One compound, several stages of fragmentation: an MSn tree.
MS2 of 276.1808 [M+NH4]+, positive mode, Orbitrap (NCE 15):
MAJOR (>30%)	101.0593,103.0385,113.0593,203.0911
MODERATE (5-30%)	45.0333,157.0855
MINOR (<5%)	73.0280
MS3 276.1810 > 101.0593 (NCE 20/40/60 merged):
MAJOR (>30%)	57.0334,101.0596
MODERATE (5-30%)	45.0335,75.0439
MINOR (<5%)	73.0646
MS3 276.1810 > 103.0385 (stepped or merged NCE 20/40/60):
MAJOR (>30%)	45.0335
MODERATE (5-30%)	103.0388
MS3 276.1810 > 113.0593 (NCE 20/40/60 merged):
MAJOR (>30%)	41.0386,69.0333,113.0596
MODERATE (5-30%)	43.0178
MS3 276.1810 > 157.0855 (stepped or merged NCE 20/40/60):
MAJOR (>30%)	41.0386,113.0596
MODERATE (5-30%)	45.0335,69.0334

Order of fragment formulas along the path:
C13H26NO5+ -(C8H17NO3)-> C5H9O2+
C13H26NO5+ -(C9H19NO2)-> C4H7O3+
C13H26NO5+ -(C7H17NO3)-> C6H9O2+
C13H26NO5+ -(C5H13NO2)-> C8H13O3+
- Which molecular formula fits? C13H22O5
- What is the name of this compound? PROPARGYL-PEG2-CH2CO2TBU
- Best-matching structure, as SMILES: C#CCOCCOCCOCC(=O)OC(C)(C)C
